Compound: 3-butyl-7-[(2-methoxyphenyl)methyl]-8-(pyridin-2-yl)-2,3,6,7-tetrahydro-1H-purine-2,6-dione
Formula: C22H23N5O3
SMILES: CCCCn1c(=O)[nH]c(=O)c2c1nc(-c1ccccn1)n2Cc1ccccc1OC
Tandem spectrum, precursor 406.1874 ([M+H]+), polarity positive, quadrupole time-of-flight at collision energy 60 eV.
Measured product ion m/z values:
Minor [≤ 5 %] at m/z 65.039.
Intermediate [5–30 %] at m/z 93.070, 121.065.
Dominant [> 30 %] at m/z 91.055.
